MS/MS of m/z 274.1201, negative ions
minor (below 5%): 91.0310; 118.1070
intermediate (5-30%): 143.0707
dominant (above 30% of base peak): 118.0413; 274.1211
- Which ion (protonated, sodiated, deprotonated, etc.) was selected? [M-H]-
- Formula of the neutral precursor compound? C14H17N3O3
- Annotated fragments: 143.0707 C7H11O3-; 118.0413 C6H4N3-
- Functional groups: carboxylic acid; nitrile; pyridine
- Structure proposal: N#Cc1ccnc(NCC(C(=O)O)C2CCOCC2)c1
- Instrument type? Bruker timsTOF Pro 2
- Which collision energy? 20 eV
- CCS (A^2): 168.2
